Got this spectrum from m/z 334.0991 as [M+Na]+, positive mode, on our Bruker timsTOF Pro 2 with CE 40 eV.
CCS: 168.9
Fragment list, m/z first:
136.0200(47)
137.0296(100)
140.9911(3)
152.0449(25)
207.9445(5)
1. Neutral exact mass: 311.1092
2. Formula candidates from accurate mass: C17H17N3OS (+2.1 ppm), C8H18ClN7O4 (-3.2 ppm), C10H14FN9S (+7.0 ppm), C13H23ClFNO2S (-7.5 ppm), C17H14FN3O2 (+9.2 ppm); 41 CHNOPSFCl formulas within 10 ppm
3. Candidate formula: C17H17N3OS
4. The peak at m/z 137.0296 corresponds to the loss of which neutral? C10H10N2NaO
5. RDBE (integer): 11
6. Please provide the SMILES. CSc1ccccc1NCc1noc(Cc2ccccc2)n1
7. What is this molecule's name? N-[(5-benzyl-1,2,4-oxadiazol-3-yl)methyl]-2-(methylsulfanyl)aniline
